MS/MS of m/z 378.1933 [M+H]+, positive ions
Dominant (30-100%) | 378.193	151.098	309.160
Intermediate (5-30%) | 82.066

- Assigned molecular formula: C21H23N5O2
- What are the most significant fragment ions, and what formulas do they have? 309.160 C19H21N2O2+; 151.098 C7H11N4+; 82.066 C5H8N+
- Structural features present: amide, tertiary amine, benzene ring, pyrrolidine
- Structure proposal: Cc1cccc(Oc2ccc(NC(=O)CN3CCC(n4cncn4)C3)cc2)c1
- Instrument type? Bruker timsTOF Pro 2
- Collision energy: 20 eV
- CCS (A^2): 206.3
